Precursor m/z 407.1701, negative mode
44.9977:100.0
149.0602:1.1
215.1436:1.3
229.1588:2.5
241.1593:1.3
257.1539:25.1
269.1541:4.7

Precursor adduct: [M+HCOO]-
Monoisotopic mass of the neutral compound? 362.1729
Anyone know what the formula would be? C20H26O6
To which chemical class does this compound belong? Lipids and lipid-like molecules > Prenol lipids
Metabolite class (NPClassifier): Terpenoids > Diterpenoids
Which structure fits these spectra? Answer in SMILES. C=C1C(=O)C23CC1CC(O)C2C12COC(O)C1C(C)(C)CCC2OC3=O
Proposed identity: Nodosin
Instrument: Orbitrap ID-X
Which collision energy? 60% (normalized)
